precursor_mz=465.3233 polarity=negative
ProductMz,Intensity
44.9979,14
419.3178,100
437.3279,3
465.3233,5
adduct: [M+HCOO]-
candidate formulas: C23H45FO5 (0.0 ppm), C17H38F2N10 (+0.5 ppm), C26H44O4 (+2.7 ppm); 10 CHNOPSFCl formulas within 5 ppm
formula: C26H44O4
fragments: 419.3178 C26H43O4-; 44.9979 CHO2-
class: Bile acids, alcohols and derivatives
smiles: CC12CCC(O)CC1C(CC)C(O)C1C3CCC(C(C)CCC(=O)O)C3(C)CCC12
name: Obeticholic acid
instrument: Orbitrap ID-X
collision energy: NCE 15%
